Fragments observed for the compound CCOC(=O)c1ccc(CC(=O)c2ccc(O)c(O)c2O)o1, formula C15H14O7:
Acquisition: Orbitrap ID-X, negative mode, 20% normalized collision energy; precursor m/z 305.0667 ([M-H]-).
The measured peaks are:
Minor (0-5%): [185.0089, 203.0347 [C11H7O4-], 205.0502 [C11H9O4-], 241.0136 [C13H5O5-], 259.0240 [C13H7O6-]]
Moderate (5-30%): [125.0243 [C6H5O3-], 204.0423 [C11H8O4-], 231.0293 [C12H7O5-], 233.0813 [C13H13O4-]]
Major (30-100%): [305.0656 [C15H13O7-]]
